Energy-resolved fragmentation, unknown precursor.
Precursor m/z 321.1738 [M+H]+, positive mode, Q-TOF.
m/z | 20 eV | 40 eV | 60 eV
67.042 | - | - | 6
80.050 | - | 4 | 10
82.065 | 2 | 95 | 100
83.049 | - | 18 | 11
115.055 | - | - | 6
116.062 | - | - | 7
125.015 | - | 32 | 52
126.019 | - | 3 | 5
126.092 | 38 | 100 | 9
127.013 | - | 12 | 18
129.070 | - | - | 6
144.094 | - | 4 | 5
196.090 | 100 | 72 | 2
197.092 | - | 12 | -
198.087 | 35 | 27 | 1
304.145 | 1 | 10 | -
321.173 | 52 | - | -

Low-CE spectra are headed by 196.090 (C11H15ClN+); high-CE spectra are headed by 82.065 (C5H8N+).
FRAGMENTS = 196.090 C11H15ClN+; 126.092 C7H12NO+; 125.015 C7H6Cl+; 83.049 C5H7O+; 82.065 C5H8N+
FORMULA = C18H25ClN2O
SMILES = O=C(CC1CCNCC1)N1CCCC1Cc1ccccc1Cl
